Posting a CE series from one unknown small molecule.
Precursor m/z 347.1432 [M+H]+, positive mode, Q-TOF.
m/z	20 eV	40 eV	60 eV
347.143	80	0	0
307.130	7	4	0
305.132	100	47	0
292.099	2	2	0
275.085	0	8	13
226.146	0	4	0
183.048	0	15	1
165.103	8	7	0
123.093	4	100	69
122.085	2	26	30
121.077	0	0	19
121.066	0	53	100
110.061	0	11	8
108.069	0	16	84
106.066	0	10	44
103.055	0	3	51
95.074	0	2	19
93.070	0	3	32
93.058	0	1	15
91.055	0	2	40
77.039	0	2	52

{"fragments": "305.132 C16H21N2O2S+, 183.048 C9H11O2S+, 123.093 C7H11N2+, 122.085 C7H10N2+, 121.077 C7H9N2+, 106.066 C7H8N+, 103.055 C8H7+, 93.058 C6H7N+", "formula": "C18H22N2O3S", "smiles": "CC(=O)N(C)c1cccc(NC(C)c2ccc(S(C)(=O)=O)cc2)c1"}
